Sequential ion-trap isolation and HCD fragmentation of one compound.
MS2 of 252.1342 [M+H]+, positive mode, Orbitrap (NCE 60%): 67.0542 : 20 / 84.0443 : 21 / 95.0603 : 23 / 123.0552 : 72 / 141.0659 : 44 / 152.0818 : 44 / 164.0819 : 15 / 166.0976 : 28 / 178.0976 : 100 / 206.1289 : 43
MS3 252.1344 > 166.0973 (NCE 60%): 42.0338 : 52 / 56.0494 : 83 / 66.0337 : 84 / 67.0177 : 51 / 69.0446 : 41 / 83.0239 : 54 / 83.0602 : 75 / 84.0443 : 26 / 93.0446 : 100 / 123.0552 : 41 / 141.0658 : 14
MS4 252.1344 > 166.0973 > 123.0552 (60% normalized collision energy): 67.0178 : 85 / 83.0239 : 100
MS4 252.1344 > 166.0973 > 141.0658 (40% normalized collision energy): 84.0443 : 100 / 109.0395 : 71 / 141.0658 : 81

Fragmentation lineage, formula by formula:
C12H18N3O3+ -(C4H6O2)-> C8H12N3O+ -(C2H5N)-> C6H7N2O+
1. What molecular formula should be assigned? C12H17N3O3
2. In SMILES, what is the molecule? COc1cc(C)nc(N2CCCC(C(=O)O)C2)n1
